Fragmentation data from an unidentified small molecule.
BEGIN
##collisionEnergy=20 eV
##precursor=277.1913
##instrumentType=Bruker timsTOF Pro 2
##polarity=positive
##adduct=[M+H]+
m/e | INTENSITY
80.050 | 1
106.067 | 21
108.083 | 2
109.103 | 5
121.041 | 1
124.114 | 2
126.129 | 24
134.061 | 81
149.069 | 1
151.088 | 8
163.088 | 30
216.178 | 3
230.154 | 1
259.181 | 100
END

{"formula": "C16H24N2O2", "smiles": "CC1CCC(O)(CNC(=O)c2[nH]ccc2C2CC2)CC1"}
